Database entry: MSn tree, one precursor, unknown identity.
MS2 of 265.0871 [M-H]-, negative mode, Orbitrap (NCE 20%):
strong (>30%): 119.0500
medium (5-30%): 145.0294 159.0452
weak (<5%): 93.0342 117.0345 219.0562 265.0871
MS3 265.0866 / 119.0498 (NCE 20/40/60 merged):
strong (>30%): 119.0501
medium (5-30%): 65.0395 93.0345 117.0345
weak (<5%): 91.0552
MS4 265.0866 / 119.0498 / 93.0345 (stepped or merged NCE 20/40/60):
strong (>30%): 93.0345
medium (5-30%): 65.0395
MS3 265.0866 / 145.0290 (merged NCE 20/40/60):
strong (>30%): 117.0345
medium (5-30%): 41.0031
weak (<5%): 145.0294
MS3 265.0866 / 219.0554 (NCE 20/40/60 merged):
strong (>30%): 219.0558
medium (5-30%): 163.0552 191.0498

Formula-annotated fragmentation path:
C17H13O3-, minus C9H6O2 gives C8H7O-, minus C2H2 gives C6H5O-
C17H13O3-, minus C8H8O gives C9H5O2-
Assigned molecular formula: C17H14O3. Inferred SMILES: O=C(C=Cc1ccccc1O)C=Cc1ccccc1O. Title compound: 2-HBA.
